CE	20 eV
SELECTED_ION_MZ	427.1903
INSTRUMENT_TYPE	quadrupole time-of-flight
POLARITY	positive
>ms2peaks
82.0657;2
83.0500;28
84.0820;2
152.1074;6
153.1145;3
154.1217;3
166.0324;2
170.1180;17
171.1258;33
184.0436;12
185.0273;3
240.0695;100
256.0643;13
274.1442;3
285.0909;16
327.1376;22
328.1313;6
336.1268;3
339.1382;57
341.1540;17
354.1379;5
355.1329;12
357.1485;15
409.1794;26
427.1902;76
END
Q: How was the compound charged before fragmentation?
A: [M+H]+
Q: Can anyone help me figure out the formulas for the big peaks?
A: 409.1794 C20H29N2O5S+; 339.1382 C16H23N2O4S+; 240.0695 C11H14NO3S+; 171.1258 C9H17NO2+; 83.0500 C5H7O+
Q: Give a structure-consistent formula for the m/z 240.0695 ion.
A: C11H14NO3S+
Q: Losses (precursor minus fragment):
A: H2O (water) to 409.1794
Q: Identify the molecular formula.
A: C20H30N2O6S
Q: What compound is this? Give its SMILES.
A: S(=O)(=O)(c1ccc(OC)c(CNC(=O)CC)c1)N1CC(C)(C)OC2(CCOC2)C1
